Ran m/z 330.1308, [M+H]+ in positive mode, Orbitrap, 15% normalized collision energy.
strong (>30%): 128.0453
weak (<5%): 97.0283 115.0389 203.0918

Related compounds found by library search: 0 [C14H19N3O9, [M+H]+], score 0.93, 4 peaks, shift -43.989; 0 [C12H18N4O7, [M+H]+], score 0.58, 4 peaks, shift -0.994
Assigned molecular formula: C13H19N3O7
Which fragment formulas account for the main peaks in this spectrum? 203.0918 C9H15O5+, 128.0453 C4H6N3O2+
Name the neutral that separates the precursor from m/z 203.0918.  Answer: C4H5N3O2
Any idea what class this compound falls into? Nucleosides, nucleotides, and analogues > Pyrimidine nucleosides
Which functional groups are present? ester; alcohol; pyrimidine
Elucidated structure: CC(C)C(=O)OCC1OC(n2ccc(NO)nc2=O)C(O)C1O
